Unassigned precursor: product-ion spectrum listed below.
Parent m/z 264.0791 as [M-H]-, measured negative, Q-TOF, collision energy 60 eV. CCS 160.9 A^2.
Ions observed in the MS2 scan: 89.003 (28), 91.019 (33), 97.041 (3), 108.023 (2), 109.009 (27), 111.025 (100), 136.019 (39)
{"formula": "C12H12FN3O3", "groups": "amide; phenol; benzene ring; aryl fluoride", "smiles": "Cc1noc(CCNC(=O)c2cc(F)ccc2O)n1"}
